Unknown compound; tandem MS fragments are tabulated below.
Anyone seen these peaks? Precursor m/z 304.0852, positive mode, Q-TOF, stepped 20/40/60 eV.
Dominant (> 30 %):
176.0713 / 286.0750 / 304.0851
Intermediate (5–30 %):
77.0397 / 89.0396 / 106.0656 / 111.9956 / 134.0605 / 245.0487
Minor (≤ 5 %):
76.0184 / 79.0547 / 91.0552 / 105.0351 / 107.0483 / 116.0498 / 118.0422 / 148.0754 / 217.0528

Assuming [M+H]+, subtracting the adduct gives 304.0852 - 1.0073 = 303.0779 Da for the neutral.
For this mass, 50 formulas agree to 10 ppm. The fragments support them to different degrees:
C10H11F2N5O4 0.0 ppm, 99%
C15H14ClN3O2 +1.5 ppm, 97%
C13H10FN5O3 +3.8 ppm, 100%
C8H11ClFN9O +6.6 ppm, 100%
Fragments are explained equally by C15H14ClN3O2 and C13H10FN5O3; identified formula C15H14ClN3O2 (+1.5 ppm, RDBE 10).
How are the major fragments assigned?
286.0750 C15H13ClN3O+, loss of water (H2O)
176.0713 C10H10NO2+, loss of C5H5ClN2
134.0605 C8H8NO+, loss of C7H7ClN2O
106.0656 C7H8N+, loss of C8H7ClN2O2
89.0396 C7H5+, loss of C8H10ClN3O2
Explained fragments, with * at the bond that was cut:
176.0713 *C(=O)c1ccc(CNC(C)=O)cc1
106.0656 *NCc1ccc(*)cc1
89.0396 *Cc1ccc(*)cc1
Answer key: N-(5-chloropyridin-2-yl)-4-(acetamidomethyl)benzamide (C15H14ClN3O2); SMILES c1cc(NC(=O)c2ccc(CNC(C)=O)cc2)ncc1Cl
